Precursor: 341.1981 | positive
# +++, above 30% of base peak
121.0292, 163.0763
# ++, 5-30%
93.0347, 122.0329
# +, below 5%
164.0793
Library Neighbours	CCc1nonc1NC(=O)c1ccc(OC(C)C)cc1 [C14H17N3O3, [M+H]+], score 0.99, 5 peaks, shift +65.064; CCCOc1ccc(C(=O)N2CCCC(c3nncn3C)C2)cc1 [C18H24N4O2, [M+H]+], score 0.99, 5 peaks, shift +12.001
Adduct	[M+H]+
Neutral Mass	340.1899
Candidate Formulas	C19H24N4O2 (+2.6 ppm), C11H29ClN8S (-4.8 ppm), C9H28N10S2 (-9.3 ppm); 37 CHNOPSFCl formulas within 10 ppm
Formula	C19H24N4O2
Smiles	c1cnnc(NC2CCN(C(=O)c3ccc(OCCC)cc3)CC2)c1
Instrument	Bruker timsTOF Pro 2
Collision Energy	40 eV
Ccs	187.9
